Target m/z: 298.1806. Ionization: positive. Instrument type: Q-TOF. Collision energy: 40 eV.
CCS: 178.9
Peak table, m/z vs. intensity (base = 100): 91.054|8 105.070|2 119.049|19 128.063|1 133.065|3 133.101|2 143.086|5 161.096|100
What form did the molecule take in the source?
[M+H]+
Which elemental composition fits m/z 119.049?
C8H7O+
Which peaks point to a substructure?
91.054 = benzyl/tropylium
Determine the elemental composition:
C19H23NO2
Structural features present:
alcohol, secondary amine, benzene ring
Connectivity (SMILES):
CC1(C)Cc2cc(CNCc3ccccc3CO)ccc2O1
